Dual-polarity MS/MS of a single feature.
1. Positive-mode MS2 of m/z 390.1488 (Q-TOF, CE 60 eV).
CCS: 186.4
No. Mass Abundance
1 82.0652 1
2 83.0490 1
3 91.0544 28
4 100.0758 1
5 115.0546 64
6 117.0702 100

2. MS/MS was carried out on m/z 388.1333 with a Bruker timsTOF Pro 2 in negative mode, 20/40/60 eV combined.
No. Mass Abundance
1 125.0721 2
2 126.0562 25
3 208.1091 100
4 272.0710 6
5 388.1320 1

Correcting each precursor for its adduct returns 389.1415 from 390.1488 as [M+H]+, 389.1406 from 388.1333 as [M-H]-.
Q: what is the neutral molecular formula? C19H23N3O4S. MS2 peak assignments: from the [M-H]- precursor, 272.0710 C10H14N3O4S-, 208.1091 C10H14N3O2-. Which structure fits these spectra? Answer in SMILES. O=S(=O)(NCC1CCC(c2nc(C3CC3)no2)O1)C1Cc2ccccc2C1.
